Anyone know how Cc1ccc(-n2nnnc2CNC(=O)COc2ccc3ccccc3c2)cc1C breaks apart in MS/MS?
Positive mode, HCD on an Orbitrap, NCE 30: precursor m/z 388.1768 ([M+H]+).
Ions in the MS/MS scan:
mz,intensity,formula
42.0336,7,C2H4N+
147.0913,41,
157.0644,36,C11H9O+
159.0913,100,
160.0991,7,
174.1023,14,
185.0595,20,C12H9O2+
186.0784,17,
